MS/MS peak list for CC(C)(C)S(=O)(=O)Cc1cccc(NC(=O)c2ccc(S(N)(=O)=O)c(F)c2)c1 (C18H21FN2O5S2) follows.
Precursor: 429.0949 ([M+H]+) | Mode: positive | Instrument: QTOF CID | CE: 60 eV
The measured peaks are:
77.038	5	C6H5+
83.029	5
93.014	12	C6H2F+
95.029	3	C6H4F+
106.065	6	C7H8N+
110.040	6	C6H5FN+
111.025	13
121.076	39
122.017	4	C7H3FO+
123.024	7	C7H4FO+
132.045	14	C8H6NO+
138.035	26	C7H5FNO+
139.019	59
156.976	17	C6H2FO2S+
183.060	3
198.072	10	C13H9FN+
201.997	100	C7H5FNO3S+
203.994	4
226.067	9	C14H9FNO+
242.086	5
